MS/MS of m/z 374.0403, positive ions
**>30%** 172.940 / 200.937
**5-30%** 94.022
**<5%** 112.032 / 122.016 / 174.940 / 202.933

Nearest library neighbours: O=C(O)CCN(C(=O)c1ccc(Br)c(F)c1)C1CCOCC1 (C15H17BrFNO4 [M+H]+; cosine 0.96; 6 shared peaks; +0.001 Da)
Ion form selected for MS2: [M+H]+
MolecularFormula: C15H17BrFNO4
Annotate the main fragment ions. 172.940 C6H3BrF+, 94.022 C6H3F+
Structure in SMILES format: O=C(O)CCN(CC1CCCO1)C(=O)c1cc(Br)ccc1F
Instrument: Bruker timsTOF Pro 2
Energy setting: 60 eV
CCS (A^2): 172.8
